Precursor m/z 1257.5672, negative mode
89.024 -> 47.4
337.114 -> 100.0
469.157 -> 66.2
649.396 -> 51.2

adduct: [M+Cl]-
formula: C58H94O27
fragments: 649.396 C36H57O10-, 337.114 C13H21O10-, 89.024 C3H5O3-
class: Lipids and lipid-like molecules > Prenol lipids
np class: Terpenoids > Triterpenoids
smiles: CC1(C)CCC2(C(=O)OC3OC(CO)C(O)C(O)C3OC3OC(C)C(OC4OCC(O)C(O)C4O)C(OC4OCC(O)(CO)C4O)C3O)CCC3(C)C(=CCC4C5(C)CC(O)C(OC6OC(CO)C(O)C(O)C6O)C(C)(CO)C5CCC43C)C2C1
name: Polygalasaponin V
reported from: Polygala japonica
instrument: Orbitrap ID-X
collision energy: NCE 30%
